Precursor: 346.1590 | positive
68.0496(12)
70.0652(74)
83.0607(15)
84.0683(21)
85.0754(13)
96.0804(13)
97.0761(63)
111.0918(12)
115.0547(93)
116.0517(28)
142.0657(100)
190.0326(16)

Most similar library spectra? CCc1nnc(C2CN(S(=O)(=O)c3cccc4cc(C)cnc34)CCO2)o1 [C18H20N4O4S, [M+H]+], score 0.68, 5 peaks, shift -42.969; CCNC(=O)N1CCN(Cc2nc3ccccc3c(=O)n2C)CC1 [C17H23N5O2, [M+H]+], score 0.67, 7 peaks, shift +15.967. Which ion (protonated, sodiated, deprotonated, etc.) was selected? [M+H]+. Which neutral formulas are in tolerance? C18H20F5N (+0.4 ppm), C18H23N3O2S (+1.8 ppm), C13H23F4N3OS (+5.6 ppm), C11H24FN3O8 (-8.7 ppm); 57 CHNOPSFCl formulas within 10 ppm. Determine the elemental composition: C18H23N3O2S. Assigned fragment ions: 190.0326 C10H8NOS+, 142.0657 C10H8N+, 97.0761 C5H9N2+, 84.0683 C4H8N2+, 70.0652 C4H8N+. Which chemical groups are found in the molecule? tertiary amine; sulfonamide; benzene ring; pyridine; piperazine. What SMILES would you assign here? Cc1ccnc2c(S(=O)(=O)N3CCN(C4CCC4)CC3)cccc12. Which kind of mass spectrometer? Bruker timsTOF Pro 2. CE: 60 eV. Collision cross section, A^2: 182.2.
